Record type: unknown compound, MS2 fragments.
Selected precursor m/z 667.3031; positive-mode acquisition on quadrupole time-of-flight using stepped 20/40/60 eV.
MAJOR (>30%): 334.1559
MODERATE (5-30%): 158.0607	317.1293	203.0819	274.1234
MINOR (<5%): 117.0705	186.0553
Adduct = [2M+H]+
Fragments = 334.1559 C20H20N3O2+, 317.1293 C20H17N2O2+, 158.0607 C10H8NO+
Formula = C20H19N3O2
Groups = amide, benzene ring, indole
Smiles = Cn1cc(C(=O)N2CCc3c(cccc3C(N)=O)C2)c2ccccc21
